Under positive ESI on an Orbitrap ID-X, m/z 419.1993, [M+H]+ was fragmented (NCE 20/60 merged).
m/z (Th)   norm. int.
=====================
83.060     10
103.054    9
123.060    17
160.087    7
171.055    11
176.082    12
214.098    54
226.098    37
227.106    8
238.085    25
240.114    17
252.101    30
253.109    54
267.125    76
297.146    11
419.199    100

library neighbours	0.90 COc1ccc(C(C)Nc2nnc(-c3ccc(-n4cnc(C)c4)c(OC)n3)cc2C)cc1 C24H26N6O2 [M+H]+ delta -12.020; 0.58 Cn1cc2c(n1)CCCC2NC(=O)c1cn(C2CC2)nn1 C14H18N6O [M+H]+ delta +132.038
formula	C23H23FN6O
precursor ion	C23H24FN6O+
fragments	297.146 C15H17N6O+; 226.098 C13H12N3O+; 176.082 C9H10N3O+; 171.055 C10H7N2O+; 123.060 C8H8F+
smiles	COc1nc(-c2cc(C)c(NC(C)c3ccc(F)cc3)nn2)ccc1-n1cnc(C)c1
